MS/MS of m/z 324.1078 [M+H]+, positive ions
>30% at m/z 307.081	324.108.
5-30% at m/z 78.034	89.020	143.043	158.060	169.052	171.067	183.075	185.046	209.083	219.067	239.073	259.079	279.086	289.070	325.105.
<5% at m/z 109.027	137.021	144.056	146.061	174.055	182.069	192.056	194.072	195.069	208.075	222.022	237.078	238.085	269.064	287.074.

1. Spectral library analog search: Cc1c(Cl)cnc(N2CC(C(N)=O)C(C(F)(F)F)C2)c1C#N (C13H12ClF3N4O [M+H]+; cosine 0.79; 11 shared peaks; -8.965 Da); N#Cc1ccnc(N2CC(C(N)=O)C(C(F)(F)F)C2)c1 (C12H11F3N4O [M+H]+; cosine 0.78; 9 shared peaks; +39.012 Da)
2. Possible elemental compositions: C14H12F3N5O (+3.5 ppm), C15H21Cl2F2N (-4.3 ppm), C13H23Cl2N3S (+4.8 ppm); 53 CHNOPSFCl formulas within 10 ppm
3. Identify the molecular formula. C14H12F3N5O
4. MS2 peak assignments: 307.081 C14H10F3N4O+; 279.086 C13H10F3N4+; 239.073 C13H8FN4+
5. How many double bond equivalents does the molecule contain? 10
6. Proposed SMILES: n1c(N2CC(C(N)=O)C(C(F)(F)F)C2)c(C#N)n2ccccc12
7. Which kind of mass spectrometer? Bruker timsTOF Pro 2
8. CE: stepped 20/40/60 eV
